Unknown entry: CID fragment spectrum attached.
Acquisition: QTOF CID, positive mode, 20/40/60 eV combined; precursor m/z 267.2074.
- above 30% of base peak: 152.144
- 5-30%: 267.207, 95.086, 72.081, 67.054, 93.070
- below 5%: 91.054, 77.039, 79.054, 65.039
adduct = [M+H]+
precursor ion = C15H27N2O2+
formula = C15H26N2O2
smiles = CCC(NCC1CC=CCC1)C(=O)N1CCOCC1
name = 2-{[(cyclohex-3-en-1-yl)methyl]amino}-1-(morpholin-4-yl)butan-1-one
